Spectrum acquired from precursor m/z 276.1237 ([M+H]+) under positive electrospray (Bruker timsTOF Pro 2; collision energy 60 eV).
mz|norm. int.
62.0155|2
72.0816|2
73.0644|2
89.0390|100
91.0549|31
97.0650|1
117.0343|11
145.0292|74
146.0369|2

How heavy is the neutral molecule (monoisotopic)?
275.1158
What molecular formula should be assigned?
C15H17NO4
Fragment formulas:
145.0292 C9H5O2+, 117.0343 C8H5O+, 91.0549 C7H7+, 89.0390 C7H5+
Detected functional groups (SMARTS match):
carboxylic acid; amide; benzene ring; furan
Resolved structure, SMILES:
CCC(C)(CC(=O)O)NC(=O)c1coc2ccccc12
